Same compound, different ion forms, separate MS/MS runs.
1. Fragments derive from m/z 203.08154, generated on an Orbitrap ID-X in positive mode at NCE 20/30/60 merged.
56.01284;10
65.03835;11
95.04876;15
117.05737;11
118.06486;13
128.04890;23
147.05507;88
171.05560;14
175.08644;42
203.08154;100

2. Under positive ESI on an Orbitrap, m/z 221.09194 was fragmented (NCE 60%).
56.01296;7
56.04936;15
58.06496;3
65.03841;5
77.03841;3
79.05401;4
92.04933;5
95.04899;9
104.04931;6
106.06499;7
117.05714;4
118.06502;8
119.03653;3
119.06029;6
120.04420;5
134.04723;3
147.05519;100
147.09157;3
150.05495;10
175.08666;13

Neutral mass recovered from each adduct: 220.0848 from 203.08154 as [M+H-H2O]+; 220.0847 from 221.09194 as [M+H]+.
{"formula": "C11H12N2O3", "fragments": "from the [M+H-H2O]+ precursor, 175.08644 C10H11N2O+, 171.05560 C10H7N2O+, 147.05507 C8H7N2O+, 128.04890 C9H6N+, 95.04876 C6H7O+", "smiles": "c1cc(C(=O)O)cc(N2CCCNC2=O)c1", "name": "3-(2-oxo-1,3-diazinan-1-yl)benzoic acid"}
